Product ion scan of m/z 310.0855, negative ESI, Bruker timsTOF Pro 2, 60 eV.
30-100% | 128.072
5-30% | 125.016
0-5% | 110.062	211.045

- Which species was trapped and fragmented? [M-H]-
- Molecular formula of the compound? C15H18ClNO4
- Formula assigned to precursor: C15H17ClNO4-
- Write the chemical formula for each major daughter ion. 128.072 C6H10NO2-, 125.016 C7H6Cl-
- What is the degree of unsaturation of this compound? 7
- 2D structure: O=C(O)C1CCCCN1C(=O)COCc1ccccc1Cl
- Identify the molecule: 1-{2-[(2-chlorophenyl)methoxy]acetyl}piperidine-2-carboxylic acid
